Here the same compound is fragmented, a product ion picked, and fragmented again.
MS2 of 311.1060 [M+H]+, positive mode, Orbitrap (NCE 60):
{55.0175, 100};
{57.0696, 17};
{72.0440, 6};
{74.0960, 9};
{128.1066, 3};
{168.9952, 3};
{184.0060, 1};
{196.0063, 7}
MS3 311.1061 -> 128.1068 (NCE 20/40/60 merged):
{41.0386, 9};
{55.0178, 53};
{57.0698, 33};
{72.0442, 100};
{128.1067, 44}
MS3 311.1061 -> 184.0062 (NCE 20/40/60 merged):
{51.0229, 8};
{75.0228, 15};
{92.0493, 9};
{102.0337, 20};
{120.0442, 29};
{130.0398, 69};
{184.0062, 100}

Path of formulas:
C14H19N2O4S+ -(C7H5NO3S)-> C7H14NO+
C14H19N2O4S+ -(C7H13NO)-> C7H6NO3S+
FORMULA	C14H18N2O4S
SMILES	CC(C)CNC(=O)CCN1C(=O)c2ccccc2S1(=O)=O
